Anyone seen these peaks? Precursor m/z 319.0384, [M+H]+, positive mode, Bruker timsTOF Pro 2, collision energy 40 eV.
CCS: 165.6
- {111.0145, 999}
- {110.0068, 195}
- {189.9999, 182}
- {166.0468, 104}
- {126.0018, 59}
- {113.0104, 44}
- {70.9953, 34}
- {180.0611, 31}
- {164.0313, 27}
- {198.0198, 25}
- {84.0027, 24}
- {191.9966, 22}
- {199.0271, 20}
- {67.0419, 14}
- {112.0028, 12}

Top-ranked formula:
C12H12F2N2O2S2
Precursor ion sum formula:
C12H13F2N2O2S2+
Connectivity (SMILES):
S(C)(=O)(=O)Cc1nc(CNc2ccc(F)c(F)c2)cs1
